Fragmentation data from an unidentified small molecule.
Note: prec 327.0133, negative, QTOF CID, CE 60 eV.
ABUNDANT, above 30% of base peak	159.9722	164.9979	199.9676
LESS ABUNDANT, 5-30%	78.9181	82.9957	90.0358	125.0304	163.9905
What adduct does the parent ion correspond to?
[M-H]-
Formula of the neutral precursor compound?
C14H14Cl2N2OS
Functional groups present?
amide; tertiary amine; benzene ring; thiophene; aryl chloride
Proposed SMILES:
CN(CC(=O)Nc1cc(Cl)cc(Cl)c1)Cc1cccs1
What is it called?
N-(3,5-dichlorophenyl)-2-{methyl[(thiophen-2-yl)methyl]amino}acetamide
